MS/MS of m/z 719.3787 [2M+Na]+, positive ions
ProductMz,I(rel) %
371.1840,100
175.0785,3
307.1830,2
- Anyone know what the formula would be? C21H24N4O
- MS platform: Bruker timsTOF Pro 2
- Energy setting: 20/40/60 eV combined
